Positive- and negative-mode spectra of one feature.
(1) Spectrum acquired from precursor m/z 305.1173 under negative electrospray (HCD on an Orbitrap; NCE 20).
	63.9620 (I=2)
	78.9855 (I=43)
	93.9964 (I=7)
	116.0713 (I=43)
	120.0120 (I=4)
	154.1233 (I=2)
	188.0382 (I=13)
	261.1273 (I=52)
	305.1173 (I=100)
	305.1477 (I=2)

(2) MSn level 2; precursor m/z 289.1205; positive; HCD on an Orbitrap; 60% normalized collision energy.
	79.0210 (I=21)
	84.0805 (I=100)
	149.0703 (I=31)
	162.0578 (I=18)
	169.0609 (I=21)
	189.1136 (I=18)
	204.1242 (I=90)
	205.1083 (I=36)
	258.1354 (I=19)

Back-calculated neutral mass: 306.1246 from 305.1173 as [M-H]-, 306.1238 from 289.1205 as [M+H-H2O]+.
FORMULA: C12H22N2O5S
FRAGMENTS: from the [M+H-H2O]+ precursor, 162.0578 C6H12NO2S+, 149.0703 C8H9N2O+, 84.0805 C5H10N+
SMILES: CCCN(CC(=O)O)C(=O)C1CCN(S(C)(=O)=O)CC1
